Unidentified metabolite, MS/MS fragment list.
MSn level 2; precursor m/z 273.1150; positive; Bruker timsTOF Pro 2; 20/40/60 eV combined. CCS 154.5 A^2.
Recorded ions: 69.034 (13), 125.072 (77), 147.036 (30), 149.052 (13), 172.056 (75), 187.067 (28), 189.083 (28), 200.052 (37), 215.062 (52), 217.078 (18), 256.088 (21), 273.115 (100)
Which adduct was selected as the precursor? [M+H]+
What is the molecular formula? C14H13FN4O
Identify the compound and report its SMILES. Cc1noc(C2CCN(c3cccc(F)c3C#N)C2)n1
